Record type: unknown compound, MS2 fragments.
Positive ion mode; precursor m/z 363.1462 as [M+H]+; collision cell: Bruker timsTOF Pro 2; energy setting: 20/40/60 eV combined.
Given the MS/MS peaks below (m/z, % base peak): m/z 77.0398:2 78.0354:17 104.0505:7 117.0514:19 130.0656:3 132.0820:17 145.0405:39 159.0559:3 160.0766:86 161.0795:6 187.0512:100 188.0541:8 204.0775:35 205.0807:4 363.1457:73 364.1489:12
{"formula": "C20H18N4O3", "smiles": "Cc1onc(-c2ccccn2)c1C(=O)NC1CC(=O)N(c2ccccc2)C1"}
